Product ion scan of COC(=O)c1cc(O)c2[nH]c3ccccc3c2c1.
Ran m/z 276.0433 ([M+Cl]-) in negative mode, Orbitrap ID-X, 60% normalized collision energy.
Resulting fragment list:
129.058 9
140.049 3
153.057 4 C11H7N-
157.052 14
168.045 3
180.045 2 C12H6NO-
181.052 100 C12H7NO-
184.039 17
196.040 2 C12H6NO2-
197.047 8 C12H7NO2-
212.034 6
240.066 38 C14H10NO3-
